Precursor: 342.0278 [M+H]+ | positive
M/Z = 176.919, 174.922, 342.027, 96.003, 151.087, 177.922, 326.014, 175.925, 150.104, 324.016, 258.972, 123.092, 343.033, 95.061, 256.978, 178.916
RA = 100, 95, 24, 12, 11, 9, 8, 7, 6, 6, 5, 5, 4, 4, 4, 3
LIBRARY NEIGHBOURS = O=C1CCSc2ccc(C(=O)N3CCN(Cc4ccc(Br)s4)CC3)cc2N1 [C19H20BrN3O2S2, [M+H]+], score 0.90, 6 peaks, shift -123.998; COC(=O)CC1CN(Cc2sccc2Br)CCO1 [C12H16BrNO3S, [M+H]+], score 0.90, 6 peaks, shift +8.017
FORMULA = C13H16BrN3OS
FRAGMENTS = 324.016 C13H15BrN3S+, 174.922 C5H4BrS+, 151.087 C8H11N2O+, 150.104 C8H12N3+, 96.003 C5H4S+
NEUTRAL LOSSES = H2O (water) to 324.016
RDBE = 7
NAME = (2S,3S)-N-[(3-bromothiophen-2-yl)methyl]-2-(1-methyl-1H-imidazol-2-yl)oxolan-3-amine
SMILES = Cn1ccnc1C1OCCC1NCc1sccc1Br
INSTRUMENT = Bruker timsTOF Pro 2
COLLISION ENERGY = 20/40/60 eV combined
CCS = 161.6
